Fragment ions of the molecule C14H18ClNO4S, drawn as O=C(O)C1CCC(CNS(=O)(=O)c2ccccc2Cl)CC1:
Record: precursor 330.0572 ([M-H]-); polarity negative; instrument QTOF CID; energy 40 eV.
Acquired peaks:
189.974 100
156.102 3
153.997 5
141.001 4
126.011 28
90.035 6
77.966 9
CCS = 176.3
